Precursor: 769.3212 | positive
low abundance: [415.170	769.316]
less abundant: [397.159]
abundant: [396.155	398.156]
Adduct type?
[2M+Na]+
Exact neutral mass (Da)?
373.1669
Give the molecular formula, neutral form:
C19H24ClN5O
Degree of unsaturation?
10
Instrument:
Bruker timsTOF Pro 2
Collision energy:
20 eV
CCS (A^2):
269.7
